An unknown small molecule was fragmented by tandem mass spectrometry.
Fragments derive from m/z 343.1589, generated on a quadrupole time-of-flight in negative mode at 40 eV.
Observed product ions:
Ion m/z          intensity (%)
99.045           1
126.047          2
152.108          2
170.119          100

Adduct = [M-H]-
Neutral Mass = 344.1660
Precursor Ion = C15H21F2N4O3-
Fragments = 170.119 C9H16NO2-
Formula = C15H22F2N4O3
Rdbe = 6
Groups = carboxylic acid, urea, pyrazole
Smiles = CC(NC(=O)Nc1cnn(C)c1C(F)F)C1CC(C(=O)O)C1(C)C
